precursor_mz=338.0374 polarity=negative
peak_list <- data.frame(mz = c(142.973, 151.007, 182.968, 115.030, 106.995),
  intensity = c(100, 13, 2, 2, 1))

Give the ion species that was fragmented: [M-H]-. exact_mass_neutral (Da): 339.0444. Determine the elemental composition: C14H14ClN3O3S. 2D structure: O=C(CSc1ccccc1Cl)Nc1nnc(C2CCCO2)o1. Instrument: Bruker timsTOF Pro 2. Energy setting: 60 eV. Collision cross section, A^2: 180.7.
